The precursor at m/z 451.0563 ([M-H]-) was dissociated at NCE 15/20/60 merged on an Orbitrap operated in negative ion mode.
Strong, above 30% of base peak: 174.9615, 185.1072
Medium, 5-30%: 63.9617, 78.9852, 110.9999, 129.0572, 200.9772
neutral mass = 452.0631
formula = C20H21ClN2O4S2
smiles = C(CNC1CS(=O)(=O)CC1S(=O)(=O)c1ccc(Cl)cc1)c1c[nH]c2ccccc12
